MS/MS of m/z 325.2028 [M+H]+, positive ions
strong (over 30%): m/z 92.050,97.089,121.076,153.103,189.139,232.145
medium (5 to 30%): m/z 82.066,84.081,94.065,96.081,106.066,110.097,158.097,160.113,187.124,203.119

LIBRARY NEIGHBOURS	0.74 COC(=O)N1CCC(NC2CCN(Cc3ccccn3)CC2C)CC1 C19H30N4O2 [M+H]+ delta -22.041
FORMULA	C19H24N4O
GROUPS	tertiary amine, urea, benzene ring, pyridine, piperidine
NAME	3-{3-methyl-1-[(pyridin-2-yl)methyl]piperidin-4-yl}-1-phenylurea
SMILES	CC1CN(Cc2ccccn2)CCC1NC(=O)Nc1ccccc1
INSTRUMENT	Bruker timsTOF Pro 2
COLLISION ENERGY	40 eV
CCS	181.3
